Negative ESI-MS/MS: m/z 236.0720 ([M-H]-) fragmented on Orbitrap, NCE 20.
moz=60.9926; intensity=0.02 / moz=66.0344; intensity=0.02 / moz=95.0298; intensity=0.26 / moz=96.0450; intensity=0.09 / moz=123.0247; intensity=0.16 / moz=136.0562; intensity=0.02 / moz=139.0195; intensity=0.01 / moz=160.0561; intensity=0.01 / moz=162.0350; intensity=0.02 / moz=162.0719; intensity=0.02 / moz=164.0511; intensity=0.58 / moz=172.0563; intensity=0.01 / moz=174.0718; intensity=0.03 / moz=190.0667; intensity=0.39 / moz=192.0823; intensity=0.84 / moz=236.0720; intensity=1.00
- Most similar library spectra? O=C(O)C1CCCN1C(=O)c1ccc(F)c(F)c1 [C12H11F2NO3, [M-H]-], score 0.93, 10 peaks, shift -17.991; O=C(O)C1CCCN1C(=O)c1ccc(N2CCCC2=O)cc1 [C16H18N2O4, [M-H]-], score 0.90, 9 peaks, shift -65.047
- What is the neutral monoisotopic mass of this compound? 237.0801
- Formulas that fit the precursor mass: C6H13FN5O2P (+0.8 ppm), C9H17Cl2N3 (-2.9 ppm), C12H12FNO3 (-3.6 ppm); 10 CHNOPSFCl formulas within 5 ppm
- Proposed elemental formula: C12H12FNO3
- Functional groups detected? carboxylic acid, amide, benzene ring, pyrrolidine, aryl fluoride
- Compound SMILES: C1CC(C(=O)O)N(C(=O)c2ccc(F)cc2)C1
